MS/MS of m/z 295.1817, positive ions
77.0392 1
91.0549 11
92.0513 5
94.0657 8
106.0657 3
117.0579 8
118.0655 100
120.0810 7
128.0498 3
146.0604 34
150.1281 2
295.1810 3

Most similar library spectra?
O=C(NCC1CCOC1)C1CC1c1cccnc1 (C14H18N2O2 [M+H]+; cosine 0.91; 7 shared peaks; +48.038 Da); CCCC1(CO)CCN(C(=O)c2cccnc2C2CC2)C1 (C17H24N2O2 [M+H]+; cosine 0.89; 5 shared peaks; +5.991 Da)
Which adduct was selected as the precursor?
[M+H]+
From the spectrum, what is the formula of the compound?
C19H22N2O
Assign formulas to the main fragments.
146.0604 C9H8NO+, 118.0655 C8H8N+, 91.0549 C7H7+
Substructure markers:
91.0549 = benzyl/tropylium
IHD?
10
What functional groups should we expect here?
amide, benzene ring, pyridine
SMILES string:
CCCCc1ccc(NC(=O)C2CC2c2cccnc2)cc1
Instrument:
Bruker timsTOF Pro 2
Which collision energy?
40 eV
